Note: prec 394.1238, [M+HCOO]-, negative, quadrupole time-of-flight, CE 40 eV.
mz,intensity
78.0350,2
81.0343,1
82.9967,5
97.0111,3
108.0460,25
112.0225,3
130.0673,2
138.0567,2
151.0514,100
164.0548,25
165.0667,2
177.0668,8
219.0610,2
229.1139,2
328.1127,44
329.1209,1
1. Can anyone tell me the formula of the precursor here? C18H21FN3O4S-
2. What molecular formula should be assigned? C17H20FN3O2S
3. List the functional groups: amide; tertiary amine; pyridine; pyrrolidine; thiophene
4. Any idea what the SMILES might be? Cn1cc(C(=O)NCC2CC(F)CN2Cc2cccs2)ccc1=O
